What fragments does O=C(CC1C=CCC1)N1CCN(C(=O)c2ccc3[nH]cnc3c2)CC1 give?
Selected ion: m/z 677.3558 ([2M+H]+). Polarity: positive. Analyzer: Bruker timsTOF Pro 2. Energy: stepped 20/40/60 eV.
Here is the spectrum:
145.040	75
149.107	14
231.124	15
339.181	100
CCS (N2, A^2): 260.8
